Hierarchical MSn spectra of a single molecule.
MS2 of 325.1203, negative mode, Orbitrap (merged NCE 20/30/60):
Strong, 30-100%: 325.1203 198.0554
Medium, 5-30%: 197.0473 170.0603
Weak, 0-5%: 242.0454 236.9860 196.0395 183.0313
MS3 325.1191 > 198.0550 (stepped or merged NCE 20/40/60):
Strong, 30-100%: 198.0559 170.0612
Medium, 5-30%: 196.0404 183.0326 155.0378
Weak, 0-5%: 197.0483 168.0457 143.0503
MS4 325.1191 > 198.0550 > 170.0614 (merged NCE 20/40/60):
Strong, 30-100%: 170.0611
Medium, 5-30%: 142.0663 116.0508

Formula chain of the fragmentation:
C18H17N2O4- -(C6H9NO2)-> C12H8NO2- -(CO)-> C11H8NO-
- Which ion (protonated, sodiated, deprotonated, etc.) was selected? [M-H]-
- Write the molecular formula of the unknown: C18H18N2O4
- SMILES: Cn1c(C(=O)NCC2CCCO2)cc2c(=O)oc3ccccc3c21
- Assigned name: 1-METHYL-4-OXO-N-[(OXOLAN-2-YL)METHYL]-1H,4H-CHROMENO[4,3-B]PYRROLE-2-CARBOXAMIDE
